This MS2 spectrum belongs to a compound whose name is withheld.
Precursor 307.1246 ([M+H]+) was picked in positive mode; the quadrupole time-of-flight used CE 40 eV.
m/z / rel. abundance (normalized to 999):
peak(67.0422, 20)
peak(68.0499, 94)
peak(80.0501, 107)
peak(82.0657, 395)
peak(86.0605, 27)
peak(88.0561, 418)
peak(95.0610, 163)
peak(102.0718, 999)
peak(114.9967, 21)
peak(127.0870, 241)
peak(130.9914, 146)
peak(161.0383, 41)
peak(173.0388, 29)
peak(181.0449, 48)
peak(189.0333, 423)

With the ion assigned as [M+H]+, the free molecule has mass 307.1246 - 1.0073 = 306.1173.
formula_candidates=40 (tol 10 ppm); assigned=C11H19FN4O3S; error=+3.7 ppm; rdbe=4
Proposed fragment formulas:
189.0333 C6H9N2O3S+, loss of C5H11FN2
181.0449 C5H10FN2O2S+, loss of C6H10N2O
161.0383 C5H9N2O2S+, loss of C6H11FN2O
130.9914 C3H3N2O2S+, loss of C8H17FN2O
127.0870 C6H11N2O+, loss of C5H9FN2O2S
102.0718 C5H9FN+, loss of C6H11N3O3S
88.0561 C4H7FN+, loss of C7H13N3O3S
82.0657 C5H8N+, loss of C6H12FN3O3S
68.0499 C4H6N+, loss of C7H14FN3O3S
Annotated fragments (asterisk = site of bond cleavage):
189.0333 *S(=O)(=O)c1cnn(CCOC)c1
181.0449 *S(=O)(=O)NCC1CC(F)CN1
161.0383 *C1CNC(CNS(*)(=O)=O)C1
130.9914 *n1cc(S(*)(=O)=O)cn1
The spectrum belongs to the C11H19FN4O3S compound c1nn(CCOC)cc1S(=O)(=O)NCC1CC(F)CN1.
